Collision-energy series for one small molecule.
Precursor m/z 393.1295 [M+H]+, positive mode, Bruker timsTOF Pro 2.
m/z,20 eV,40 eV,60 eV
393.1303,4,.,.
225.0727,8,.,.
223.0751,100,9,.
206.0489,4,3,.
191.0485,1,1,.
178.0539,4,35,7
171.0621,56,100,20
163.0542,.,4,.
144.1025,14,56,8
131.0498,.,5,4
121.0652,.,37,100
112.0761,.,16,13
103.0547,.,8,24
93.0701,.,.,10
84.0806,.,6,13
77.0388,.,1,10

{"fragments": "178.0539 C6H12NO3S+, 171.0621 C9H9F2O+, 144.1025 C7H14NO2+, 121.0652 C8H9O+, 112.0761 C6H10NO+, 103.0547 C8H7+, 84.0806 C5H10N+", "formula": "C16H22F2N2O5S", "smiles": "CC(NS(=O)(=O)N1CCC(C(=O)OC)CC1)c1ccc(OC(F)F)cc1"}
